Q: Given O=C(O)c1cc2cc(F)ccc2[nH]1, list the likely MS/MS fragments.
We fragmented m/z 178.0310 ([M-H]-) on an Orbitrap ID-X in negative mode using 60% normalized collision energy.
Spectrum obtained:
strong (>30%): 114.0344 [C8H4N-] 134.0405 [C8H5FN-]
medium (5-30%): 50.0031 64.0188
